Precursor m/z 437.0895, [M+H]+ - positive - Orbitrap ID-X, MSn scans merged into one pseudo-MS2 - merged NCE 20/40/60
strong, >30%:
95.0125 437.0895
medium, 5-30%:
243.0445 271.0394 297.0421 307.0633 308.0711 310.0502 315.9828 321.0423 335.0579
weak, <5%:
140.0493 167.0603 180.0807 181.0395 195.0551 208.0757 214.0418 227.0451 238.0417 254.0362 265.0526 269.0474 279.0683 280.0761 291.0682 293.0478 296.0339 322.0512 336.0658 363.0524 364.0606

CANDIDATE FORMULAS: C26H22Cl2S (+0.7 ppm), C23H17ClN2O5 (-0.9 ppm), C14H23Cl2FN2O8 (+1.5 ppm), C11H19F2N4O10P (+3.5 ppm), C12H23F6N2O2PS2 (-4.7 ppm); 164 CHNOPSFCl formulas within 5 ppm
FORMULA: C23H17ClN2O5
RDBE: 16
GROUPS: ester; amide; methoxy; benzene ring; pyridine; furan; aryl chloride
SMILES: COC(=O)COc1cc(-c2cccc(Cl)c2)nc2ccc(NC(=O)c3ccco3)cc12
NAME: METHYL 2-{[2-(3-CHLOROPHENYL)-6-(FURAN-2-AMIDO)QUINOLIN-4-YL]OXY}ACETATE
